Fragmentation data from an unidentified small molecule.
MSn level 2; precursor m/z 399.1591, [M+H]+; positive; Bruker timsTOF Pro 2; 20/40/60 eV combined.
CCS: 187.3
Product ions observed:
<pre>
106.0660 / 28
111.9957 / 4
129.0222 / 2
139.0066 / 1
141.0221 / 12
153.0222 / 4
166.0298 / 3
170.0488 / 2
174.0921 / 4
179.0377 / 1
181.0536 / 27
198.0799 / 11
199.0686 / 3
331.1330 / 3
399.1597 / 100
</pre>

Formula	C21H23ClN4O2
Smiles	O=C(Cc1ccc(NC(=O)C2CC2)cc1)NC1CCN(c2ncccc2Cl)C1
